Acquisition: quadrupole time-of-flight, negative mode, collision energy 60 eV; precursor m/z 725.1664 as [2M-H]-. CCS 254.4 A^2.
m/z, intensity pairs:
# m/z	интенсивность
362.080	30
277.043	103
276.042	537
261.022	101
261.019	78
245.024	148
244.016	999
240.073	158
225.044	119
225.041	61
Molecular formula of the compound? C18H18ClNO5. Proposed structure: O=C(Nc1ccc(OCCCC(=O)O)cc1)c1c(Cl)cccc1OC. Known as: 4-[4-(2-chloro-6-methoxybenzamido)phenoxy]butanoic acid.
